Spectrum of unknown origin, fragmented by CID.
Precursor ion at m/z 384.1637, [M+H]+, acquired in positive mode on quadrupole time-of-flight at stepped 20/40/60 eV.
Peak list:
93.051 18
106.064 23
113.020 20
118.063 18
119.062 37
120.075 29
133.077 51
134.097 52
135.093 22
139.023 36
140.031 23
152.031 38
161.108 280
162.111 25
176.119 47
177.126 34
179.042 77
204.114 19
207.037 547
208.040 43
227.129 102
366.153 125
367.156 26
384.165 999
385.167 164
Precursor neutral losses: H2O (water) to 366.153. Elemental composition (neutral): C20H19F2N5O. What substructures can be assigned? amide, benzene ring, pyridine, piperidine, pyrazole, aryl fluoride. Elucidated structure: O=C(Nc1ccc(N2CCCCC2)cn1)c1ccn(-c2c(F)cccc2F)n1.
